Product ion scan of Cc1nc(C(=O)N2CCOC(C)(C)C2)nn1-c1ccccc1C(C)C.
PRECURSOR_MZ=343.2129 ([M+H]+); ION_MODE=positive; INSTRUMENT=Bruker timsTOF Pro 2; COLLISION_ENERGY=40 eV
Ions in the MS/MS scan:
- 5-30%: 98.0973 [C6H12N+], 158.0969, 227.1300 [C13H15N4+], 246.1249, 254.1655, 271.1564 [C15H19N4O+], 272.1641
- above 30% of base peak: 228.1136 [C13H14N3O+]
Collision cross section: 183.5
